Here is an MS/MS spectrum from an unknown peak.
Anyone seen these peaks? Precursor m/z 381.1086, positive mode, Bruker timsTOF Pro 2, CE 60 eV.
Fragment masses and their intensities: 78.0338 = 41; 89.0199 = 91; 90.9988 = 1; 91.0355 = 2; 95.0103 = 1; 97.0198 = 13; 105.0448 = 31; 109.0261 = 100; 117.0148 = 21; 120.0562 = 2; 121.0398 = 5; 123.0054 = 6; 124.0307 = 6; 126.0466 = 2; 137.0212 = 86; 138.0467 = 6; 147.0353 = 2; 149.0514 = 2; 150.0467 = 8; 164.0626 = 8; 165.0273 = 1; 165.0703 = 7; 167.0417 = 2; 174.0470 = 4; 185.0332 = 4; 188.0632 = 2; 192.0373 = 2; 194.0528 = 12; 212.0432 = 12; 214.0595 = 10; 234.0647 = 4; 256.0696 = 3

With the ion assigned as [M+H]+, the free molecule has mass 381.1086 - 1.0073 = 380.1013.
Of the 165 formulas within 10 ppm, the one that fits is C16H12F4N6O (+1.2 ppm, RDBE 12).
The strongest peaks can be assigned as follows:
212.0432 C9H5F3N3+, loss of C7H8FN3O
194.0528 C9H6F2N3+, loss of C7H7F2N3O
109.0261 C4H4F3+, loss of C12H9FN6O
105.0448 C6H5N2+, loss of C10H8F4N4O
97.0198 C4H2FN2+, loss of C12H11F3N4O
89.0199 C4H3F2+, loss of C12H10F2N6O
78.0338 C5H4N+, loss of C11H9F4N5O
Candidate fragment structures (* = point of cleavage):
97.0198 *c1cnc(F)cn1
78.0338 *c1ccccn1
Best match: Fc1cnc(N2CCC(c3nc(-c4ccccn4)no3)(C(F)(F)F)C2)cn1 [C16H12F4N6O]
